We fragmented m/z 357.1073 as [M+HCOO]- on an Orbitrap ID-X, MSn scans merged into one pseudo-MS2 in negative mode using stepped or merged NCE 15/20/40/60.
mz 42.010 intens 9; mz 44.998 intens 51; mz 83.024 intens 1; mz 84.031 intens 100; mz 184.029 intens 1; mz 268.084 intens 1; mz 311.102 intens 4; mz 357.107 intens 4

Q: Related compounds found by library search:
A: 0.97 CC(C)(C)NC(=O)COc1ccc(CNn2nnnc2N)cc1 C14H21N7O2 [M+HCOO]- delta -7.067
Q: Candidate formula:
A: C12H17ClN6O2
Q: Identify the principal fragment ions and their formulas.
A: 311.102 C12H16ClN6O2-, 84.031 CH2N5-
Q: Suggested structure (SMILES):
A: CCOc1cc(CNn2nnnc2N)cc(Cl)c1OCC
